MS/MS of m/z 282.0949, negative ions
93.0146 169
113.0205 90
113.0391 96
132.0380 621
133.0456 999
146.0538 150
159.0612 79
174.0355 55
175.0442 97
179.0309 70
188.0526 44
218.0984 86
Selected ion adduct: [M-H]-. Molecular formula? C14H15F2NO3. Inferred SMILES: CC(C(=O)O)N(C)C(=O)C1CC1c1ccc(F)cc1F. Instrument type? Bruker timsTOF Pro 2. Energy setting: 40 eV. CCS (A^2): 163.0.
